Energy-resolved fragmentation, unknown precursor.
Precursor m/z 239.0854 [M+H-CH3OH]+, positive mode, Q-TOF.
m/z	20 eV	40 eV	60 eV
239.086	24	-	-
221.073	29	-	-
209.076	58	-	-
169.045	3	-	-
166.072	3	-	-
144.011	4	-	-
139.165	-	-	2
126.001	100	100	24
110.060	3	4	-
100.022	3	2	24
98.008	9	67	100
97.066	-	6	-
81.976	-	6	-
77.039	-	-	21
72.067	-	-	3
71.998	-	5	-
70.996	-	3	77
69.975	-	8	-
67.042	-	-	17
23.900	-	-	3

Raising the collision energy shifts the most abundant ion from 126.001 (C5H4NOS+) to 98.008 (C4H4NS+).
{"formula": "C12H18N2O3S", "smiles": "COC1(CO)CCCN(C(=O)c2cc(C)sn2)C1"}
